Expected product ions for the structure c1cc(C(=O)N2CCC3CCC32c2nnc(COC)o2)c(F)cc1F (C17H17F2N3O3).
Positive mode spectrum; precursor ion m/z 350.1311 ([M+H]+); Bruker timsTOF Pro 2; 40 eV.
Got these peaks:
113.0202;6[C6H3F2+] 141.0152;100[C7H3F2O+] 193.0977;2[C10H13N2O2+] 236.0890;4[C13H12F2NO+]
CCS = 178.0
